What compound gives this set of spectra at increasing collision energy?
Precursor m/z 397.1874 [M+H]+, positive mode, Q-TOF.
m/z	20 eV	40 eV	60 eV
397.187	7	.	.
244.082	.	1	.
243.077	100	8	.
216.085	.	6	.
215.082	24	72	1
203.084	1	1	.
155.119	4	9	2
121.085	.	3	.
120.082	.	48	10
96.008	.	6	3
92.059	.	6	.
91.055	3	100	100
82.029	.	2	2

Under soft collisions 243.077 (C13H11N2O3+) leads; under hard collisions 91.055 (C7H7+) leads.
Q: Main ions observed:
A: 243.077 C13H11N2O3+; 215.082 C12H11N2O2+; 120.082 C8H10N+; 91.055 C7H7+
Q: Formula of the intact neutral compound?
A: C21H24N4O4
Q: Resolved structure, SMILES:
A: CN1CC2C(CCCN2C(=O)Cn2c(=O)ccn(Cc3ccccc3)c2=O)C1=O
